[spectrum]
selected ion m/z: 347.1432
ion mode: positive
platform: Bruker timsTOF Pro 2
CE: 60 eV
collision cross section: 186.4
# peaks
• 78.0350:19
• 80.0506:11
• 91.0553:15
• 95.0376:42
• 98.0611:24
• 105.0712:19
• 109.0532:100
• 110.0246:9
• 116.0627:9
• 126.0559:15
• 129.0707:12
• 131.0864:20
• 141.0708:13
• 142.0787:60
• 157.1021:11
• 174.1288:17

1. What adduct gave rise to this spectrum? [M+H]+
2. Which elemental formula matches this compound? C18H22N2O3S
3. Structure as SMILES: COc1ccc(S(=O)(=O)N2CC(c3ccc(C)cc3)CC2C)cn1
